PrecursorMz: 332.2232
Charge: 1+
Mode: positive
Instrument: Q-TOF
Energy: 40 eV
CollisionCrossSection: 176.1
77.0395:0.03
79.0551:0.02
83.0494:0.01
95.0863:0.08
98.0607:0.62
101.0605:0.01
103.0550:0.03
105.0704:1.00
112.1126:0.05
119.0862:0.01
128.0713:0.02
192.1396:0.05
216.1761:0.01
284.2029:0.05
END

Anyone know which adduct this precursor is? [M+H]+. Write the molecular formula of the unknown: C20H29NO3. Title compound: 4-hydroxy-N-{[1-(2-methylphenyl)cyclohexyl]methyl}oxane-4-carboxamide. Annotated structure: c1ccc(C2(CNC(=O)C3(O)CCOCC3)CCCCC2)c(C)c1.
